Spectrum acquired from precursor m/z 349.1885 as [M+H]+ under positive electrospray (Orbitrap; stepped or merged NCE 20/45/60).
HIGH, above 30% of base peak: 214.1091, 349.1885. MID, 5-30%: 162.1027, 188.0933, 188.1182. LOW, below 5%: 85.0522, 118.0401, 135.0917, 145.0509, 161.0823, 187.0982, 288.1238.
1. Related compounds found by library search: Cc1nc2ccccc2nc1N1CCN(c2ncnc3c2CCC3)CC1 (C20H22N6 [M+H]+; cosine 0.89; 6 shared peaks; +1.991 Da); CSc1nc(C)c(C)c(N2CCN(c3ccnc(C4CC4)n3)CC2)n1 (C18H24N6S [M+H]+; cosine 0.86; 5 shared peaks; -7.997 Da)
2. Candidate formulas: C20H23F3N2 (-0.3 ppm), C18H20N8 (+0.4 ppm), C10H21F5N8 (+0.8 ppm), C14H25FN4O5 (+0.9 ppm); 17 CHNOPSFCl formulas within 5 ppm
3. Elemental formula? C18H20N8
4. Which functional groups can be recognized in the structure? piperazine; imidazole; pyrimidine
5. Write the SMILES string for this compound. c1cn(-c2cc(N3CCN(c4cc(C5CC5)ncn4)CC3)ncn2)cn1
6. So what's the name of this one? 4-[4-(6-cyclopropylpyrimidin-4-yl)piperazin-1-yl]-6-(1H-imidazol-1-yl)pyrimidine
